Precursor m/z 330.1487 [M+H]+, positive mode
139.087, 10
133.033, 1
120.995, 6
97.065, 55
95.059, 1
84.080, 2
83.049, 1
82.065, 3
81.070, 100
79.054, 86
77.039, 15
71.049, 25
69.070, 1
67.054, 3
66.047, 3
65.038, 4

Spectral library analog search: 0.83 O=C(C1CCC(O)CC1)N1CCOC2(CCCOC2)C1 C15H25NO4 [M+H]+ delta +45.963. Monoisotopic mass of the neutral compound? 329.1409. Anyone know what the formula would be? C14H23N3O4S. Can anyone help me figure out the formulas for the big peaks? 139.087 C7H11N2O+, 120.995 C3H5O3S+, 97.065 C6H9O+, 81.070 C6H9+, 79.054 C6H7+, 71.049 C4H7O+, 66.047 C5H6+, 65.038 C5H5+. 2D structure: Cc1noc(C2CCCN(S(=O)(=O)CCC3CCCO3)C2)n1. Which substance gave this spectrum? 3-(3-methyl-1,2,4-oxadiazol-5-yl)-1-[2-(oxolan-2-yl)ethanesulfonyl]piperidine. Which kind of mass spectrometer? Bruker timsTOF Pro 2. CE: 60 eV. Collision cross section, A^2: 171.4.
